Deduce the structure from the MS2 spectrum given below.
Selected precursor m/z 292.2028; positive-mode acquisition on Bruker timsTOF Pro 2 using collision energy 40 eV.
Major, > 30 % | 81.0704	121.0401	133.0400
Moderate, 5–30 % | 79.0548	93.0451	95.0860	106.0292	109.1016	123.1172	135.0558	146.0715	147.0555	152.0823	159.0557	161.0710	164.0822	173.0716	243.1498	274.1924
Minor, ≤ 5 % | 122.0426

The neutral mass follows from [M+H]+ as 292.2028 - 1.0073 = 291.1955 Da.
Elemental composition C16H25N3O2 (+2.9 ppm, RDBE 6), picked from 9 formulas within 10 ppm.
Interpreting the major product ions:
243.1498 C15H19N2O+, loss of CH7NO
164.0822 C8H10N3O+, loss of C8H16O
159.0557 C9H7N2O+, loss of C7H19NO
152.0823 C7H10N3O+, loss of C9H16O
133.0400 C7H5N2O+, loss of C9H21NO
123.1172 C9H15+, loss of C7H11N3O2
121.0401 C6H5N2O+, loss of C10H21NO
109.1016 C8H13+, loss of C8H13N3O2
81.0704 C6H9+, loss of C10H17N3O2
Structural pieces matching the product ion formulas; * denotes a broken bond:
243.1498 *C(=O)c1cccnc1NCC1(*)CCCC(C)(C)C1
164.0822 *CNc1ncccc1C(=O)NC
152.0823 *Nc1ncccc1C(=O)NC
133.0400 *c1ncccc1C(=O)NC
Which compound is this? 2-{[(1-hydroxy-3,3-dimethylcyclohexyl)methyl]amino}-N-methylpyridine-3-carboxamide, C16H25N3O2, SMILES c1ccnc(NCC2(O)CCCC(C)(C)C2)c1C(=O)NC.
